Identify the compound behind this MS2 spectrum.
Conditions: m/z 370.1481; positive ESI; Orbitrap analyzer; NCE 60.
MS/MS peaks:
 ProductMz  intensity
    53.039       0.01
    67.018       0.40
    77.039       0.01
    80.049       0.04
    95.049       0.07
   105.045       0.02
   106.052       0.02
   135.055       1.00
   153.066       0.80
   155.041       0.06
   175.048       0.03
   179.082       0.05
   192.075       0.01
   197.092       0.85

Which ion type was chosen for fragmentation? [M+H]+. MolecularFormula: C16H18F3N5O2. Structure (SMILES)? CC1Cc2c(C(=O)N3CCc4[nH]nc(C(F)(F)F)c4C3)n[nH]c2C(C)O1.
